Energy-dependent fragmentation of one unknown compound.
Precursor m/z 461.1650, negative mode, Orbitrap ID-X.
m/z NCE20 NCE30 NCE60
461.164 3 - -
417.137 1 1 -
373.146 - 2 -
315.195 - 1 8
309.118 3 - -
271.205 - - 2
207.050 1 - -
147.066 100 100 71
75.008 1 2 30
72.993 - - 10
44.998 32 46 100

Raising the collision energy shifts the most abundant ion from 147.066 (C6H11O4-) to 44.998 (CHO2-).
Question: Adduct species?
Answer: [M+HCOO]-
Question: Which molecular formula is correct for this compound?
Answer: C19H28O10
Question: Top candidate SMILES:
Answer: CCC(C)(O)C(O)C(=O)OCc1ccc(OC2OC(CO)C(O)C(O)C2O)cc1
